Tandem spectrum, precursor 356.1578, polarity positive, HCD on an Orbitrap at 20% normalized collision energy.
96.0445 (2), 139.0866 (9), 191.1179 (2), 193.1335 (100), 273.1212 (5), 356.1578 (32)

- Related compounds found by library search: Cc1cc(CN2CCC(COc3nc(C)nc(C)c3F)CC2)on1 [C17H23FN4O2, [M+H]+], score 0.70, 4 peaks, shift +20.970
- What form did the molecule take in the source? [M+H]+
- Theoretical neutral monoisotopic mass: 355.1508
- Molecular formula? C17H20F3N3O2
- Structural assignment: Cc1cc(CN2CCCC(COc3ncccc3C(F)(F)F)C2)on1
